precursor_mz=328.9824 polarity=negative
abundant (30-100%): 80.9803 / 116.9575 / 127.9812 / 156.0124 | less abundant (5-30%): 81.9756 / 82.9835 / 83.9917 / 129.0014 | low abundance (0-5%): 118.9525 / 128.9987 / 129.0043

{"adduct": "[M-H]-", "neutral_mass": "329.9900", "candidate_formulas": "C12H11ClN2O3S2 (-0.9 ppm), C8H9F2N2O6PS (+3.0 ppm), C13H3F5N2OS (+3.2 ppm), C8H7ClN8OS2 (+7.3 ppm), C15H4ClF5O (+7.9 ppm); 114 CHNOPSFCl formulas within 10 ppm", "formula": "C12H11ClN2O3S2", "fragments": "156.0124 C6H6NO2S-, 127.9812 C4H2NO2S-, 116.9575 C4H2ClS-, 83.9917 C3H2NS-, 82.9835 C3HNS-, 81.9756 C3NS-, 80.9803 C4HS-", "name": "ethyl 2-{[(5-chlorothiophen-2-yl)formamido]methyl}-1,3-thiazole-4-carboxylate", "smiles": "CCOC(=O)c1csc(CNC(=O)c2ccc(Cl)s2)n1", "instrument": "Bruker timsTOF Pro 2", "collision_energy": "40 eV", "ccs": "177.9"}
